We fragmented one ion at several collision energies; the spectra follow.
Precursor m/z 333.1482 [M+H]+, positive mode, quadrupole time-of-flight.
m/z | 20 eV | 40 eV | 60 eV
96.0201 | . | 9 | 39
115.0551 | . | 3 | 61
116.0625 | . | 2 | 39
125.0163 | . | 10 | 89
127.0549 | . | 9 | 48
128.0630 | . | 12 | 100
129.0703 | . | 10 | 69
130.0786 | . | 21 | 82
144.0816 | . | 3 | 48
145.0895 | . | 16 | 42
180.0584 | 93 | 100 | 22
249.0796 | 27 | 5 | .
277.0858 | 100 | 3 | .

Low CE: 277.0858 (C13H14ClN4O+) most intense. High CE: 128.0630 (C10H8+) most intense.
1. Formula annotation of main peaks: 277.0858 C13H14ClN4O+; 180.0584 C10H11ClN+; 145.0895 C10H11N+; 144.0816 C10H10N+; 130.0786 C10H10+; 129.0703 C10H9+; 128.0630 C10H8+; 127.0549 C10H7+
2. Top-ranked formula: C17H21ClN4O
3. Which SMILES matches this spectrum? n1nc(C(=O)N2CCC(c3ccc(Cl)cc3)C2)cn1C(C)(C)C
